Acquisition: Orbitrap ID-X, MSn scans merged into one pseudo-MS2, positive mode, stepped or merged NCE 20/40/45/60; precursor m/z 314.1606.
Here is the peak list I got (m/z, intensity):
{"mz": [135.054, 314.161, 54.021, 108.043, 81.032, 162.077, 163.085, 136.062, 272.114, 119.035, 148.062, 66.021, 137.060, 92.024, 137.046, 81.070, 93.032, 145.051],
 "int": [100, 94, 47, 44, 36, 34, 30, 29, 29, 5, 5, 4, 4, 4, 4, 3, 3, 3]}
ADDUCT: [M+H]+
NEUTRAL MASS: 313.1539
PRECURSOR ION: C16H20N5O2+
FRAGMENTS: 163.085 C7H9N5+, 162.077 C7H8N5+, 135.054 C5H5N5+
FORMULA: C16H19N5O2
SMILES: CC(C)Oc1ccc(OCCn2cnc3c(N)ncnc32)cc1
NAME: 9-{2-[4-(propan-2-yloxy)phenoxy]ethyl}-9H-purin-6-amine
